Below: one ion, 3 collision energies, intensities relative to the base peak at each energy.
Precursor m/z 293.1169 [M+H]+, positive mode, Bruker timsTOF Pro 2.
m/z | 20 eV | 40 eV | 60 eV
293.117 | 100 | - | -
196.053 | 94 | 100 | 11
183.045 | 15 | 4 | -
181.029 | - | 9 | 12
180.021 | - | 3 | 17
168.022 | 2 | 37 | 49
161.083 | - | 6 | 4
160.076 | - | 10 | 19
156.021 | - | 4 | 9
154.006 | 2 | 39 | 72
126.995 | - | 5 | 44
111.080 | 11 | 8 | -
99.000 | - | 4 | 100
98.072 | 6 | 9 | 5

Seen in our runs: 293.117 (C14H18ClN4O+) tops the low-energy scan, 99.000 (C5H4Cl+) tops the high-energy scan.
- Write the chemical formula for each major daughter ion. 196.053 C10H11ClNO+, 180.021 C9H7ClNO+, 168.022 C8H7ClNO+, 160.076 C10H10NO+, 154.006 C7H5ClNO+, 126.995 C6H4ClO+, 99.000 C5H4Cl+
- What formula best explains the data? C14H17ClN4O
- Structure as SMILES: CCn1nncc1CN1CC(C)Oc2c(Cl)cccc21
- Give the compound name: 8-chloro-4-[(1-ethyl-1H-1,2,3-triazol-5-yl)methyl]-2-methyl-3,4-dihydro-2H-1,4-benzoxazine
